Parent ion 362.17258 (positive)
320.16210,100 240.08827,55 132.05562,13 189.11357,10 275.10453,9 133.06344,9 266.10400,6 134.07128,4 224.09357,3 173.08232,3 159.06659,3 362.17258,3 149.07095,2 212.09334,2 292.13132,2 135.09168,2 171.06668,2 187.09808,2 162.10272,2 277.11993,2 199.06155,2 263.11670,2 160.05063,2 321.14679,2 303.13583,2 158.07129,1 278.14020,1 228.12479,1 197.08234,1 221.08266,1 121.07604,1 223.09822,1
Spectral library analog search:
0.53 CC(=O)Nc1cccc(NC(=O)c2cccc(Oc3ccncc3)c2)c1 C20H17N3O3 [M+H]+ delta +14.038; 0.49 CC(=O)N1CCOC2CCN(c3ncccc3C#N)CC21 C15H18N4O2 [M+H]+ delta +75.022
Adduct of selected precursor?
[M+H]+
Neutral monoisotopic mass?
361.1651
Formulas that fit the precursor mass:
C14H30F2NO3PS (+0.3 ppm), C19H19N7O (+0.5 ppm), C15H24FN3O6 (+1.1 ppm), C12H29Cl2N5O3 (+1.5 ppm), C11H23N9O3S (+2.3 ppm); 33 CHNOPSFCl formulas within 5 ppm
What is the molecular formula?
C19H19N7O
Fragment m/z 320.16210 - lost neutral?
C2H2O
Elucidated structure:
CCn1cc(C2CC(=O)Nc3c2c(C)nn3-c2nc3ccccc3[nH]2)cn1
Substance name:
1-(1H-1,3-BENZODIAZOL-2-YL)-4-(1-ETHYL-1H-PYRAZOL-4-YL)-3-METHYL-1H,4H,5H,6H,7H-PYRAZOLO[3,4-B]PYRIDIN-6-ONE
Instrument:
Orbitrap ID-X
Which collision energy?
NCE 45
